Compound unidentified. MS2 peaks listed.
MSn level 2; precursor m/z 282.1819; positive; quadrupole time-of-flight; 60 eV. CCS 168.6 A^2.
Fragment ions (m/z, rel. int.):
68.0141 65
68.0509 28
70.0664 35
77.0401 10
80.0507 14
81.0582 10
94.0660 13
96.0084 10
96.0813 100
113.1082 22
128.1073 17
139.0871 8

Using [M+H]+, the arithmetic 282.1819 - 1.0073 gives 281.1746 Da for M.
11 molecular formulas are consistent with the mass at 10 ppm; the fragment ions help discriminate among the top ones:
C14H23N3O3 +2.4 ppm, 100%
C12H25F2N3S +3.2 ppm, 58%
C8H24N7O2P +6.1 ppm, 63%
C12H20FN7 -6.4 ppm, 77%
C14H23F4N -7.3 ppm, 52%
A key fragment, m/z 68.0141, matches C3H2NO+ derived from C14H23N3O3 and has no counterpart in C12H20FN7.
The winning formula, C14H23N3O3, shows a +2.4 ppm deviation and RDBE 5.
Which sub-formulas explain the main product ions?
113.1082 C6H13N2+, loss of C8H11NO3
96.0813 C6H10N+, loss of C8H14N2O3
70.0664 C4H8N+, loss of C10H16N2O3; pyrrolinium (proline/pyrrolidine immonium)
68.0509 C4H6N+, loss of C10H18N2O3
68.0141 C3H2NO+, loss of C11H22N2O2
Pieces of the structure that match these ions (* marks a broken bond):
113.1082 *CCN1CCC(N*)C1
96.0813 *CCN1CCC(*)C1
70.0664 *C1CCN(*)C1
68.0509 *C1CCN(*)C1
Identified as N-[1-(2-methoxyethyl)pyrrolidin-3-yl]-3-(propan-2-yl)-1,2-oxazole-4-carboxamide (C14H23N3O3); SMILES: COCCN1CCC(NC(=O)c2conc2C(C)C)C1
Record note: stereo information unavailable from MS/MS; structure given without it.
